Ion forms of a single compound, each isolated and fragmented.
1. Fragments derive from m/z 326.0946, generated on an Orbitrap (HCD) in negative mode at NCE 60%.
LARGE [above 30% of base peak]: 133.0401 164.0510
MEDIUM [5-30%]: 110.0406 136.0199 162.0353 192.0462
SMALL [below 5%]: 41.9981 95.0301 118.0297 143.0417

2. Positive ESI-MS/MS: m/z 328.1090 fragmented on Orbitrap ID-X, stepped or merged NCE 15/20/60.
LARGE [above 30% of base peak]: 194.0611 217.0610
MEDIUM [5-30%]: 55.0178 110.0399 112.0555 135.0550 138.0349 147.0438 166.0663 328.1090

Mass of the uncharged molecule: 327.1019 from 326.0946 as [M-H]-, 327.1017 from 328.1090 as [M+H]+.
Q: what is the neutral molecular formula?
C17H14FN3O3
Annotate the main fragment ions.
from the [M+H]+ precursor, 217.0610 C11H9N2O3+; 194.0611 C10H9FNO2+; 138.0349 C7H5FNO+; 135.0550 C7H7N2O+; 55.0178 C3H3O+
Elucidated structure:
O=C(CCC(=O)Nc1noc2ccccc12)Nc1ccc(F)cc1
